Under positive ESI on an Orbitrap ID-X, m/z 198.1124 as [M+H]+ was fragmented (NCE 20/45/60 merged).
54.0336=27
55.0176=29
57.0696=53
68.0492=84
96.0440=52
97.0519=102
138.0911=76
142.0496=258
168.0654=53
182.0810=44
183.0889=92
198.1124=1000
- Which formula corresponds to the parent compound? C10H15NO3
- Main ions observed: 183.0889 C9H13NO3+; 142.0496 C6H8NO3+; 138.0911 C8H12NO+; 97.0519 C5H7NO+; 68.0492 C4H6N+
- What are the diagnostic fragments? 57.0696 = butyl cation
- What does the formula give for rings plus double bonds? 4
- Which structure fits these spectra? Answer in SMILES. Cc1nc(C(C)(C)C)oc1CC(=O)O
